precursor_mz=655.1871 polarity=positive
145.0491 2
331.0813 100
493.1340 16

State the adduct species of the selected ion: [M+H]+
Anyone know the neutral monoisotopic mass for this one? 654.1796
Predicted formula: C29H34O17
What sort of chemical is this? Isoflavonoids / Isoflavonoid O-glycosides
In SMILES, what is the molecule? COc1cc2occ(-c3ccc(OC4OC(COC5OC(CO)C(O)C(O)C5O)C(O)C(O)C4O)c(O)c3)c(=O)c2c(OC)c1O
Which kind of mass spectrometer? Orbitrap ID-X
Energy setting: 15% (normalized)
